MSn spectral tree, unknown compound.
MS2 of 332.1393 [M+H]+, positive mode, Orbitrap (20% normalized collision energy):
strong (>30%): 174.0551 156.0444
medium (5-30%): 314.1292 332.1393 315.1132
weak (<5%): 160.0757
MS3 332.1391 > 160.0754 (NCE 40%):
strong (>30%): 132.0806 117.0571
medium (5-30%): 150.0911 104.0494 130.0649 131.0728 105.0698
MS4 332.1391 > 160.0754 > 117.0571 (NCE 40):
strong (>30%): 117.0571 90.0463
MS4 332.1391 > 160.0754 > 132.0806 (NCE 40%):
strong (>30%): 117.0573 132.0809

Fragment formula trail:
C20H18N3O2+ -(C10H8N2O)-> C10H10NO+ -(C2H3O)-> C8H7N+
C20H18N3O2+ -(C10H8N2O)-> C10H10NO+ -(CO)-> C9H10N+
{"formula": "C20H17N3O2", "smiles": "NC(=O)c1cccc2c1CCCN2C(=O)c1cccc2cccnc12"}
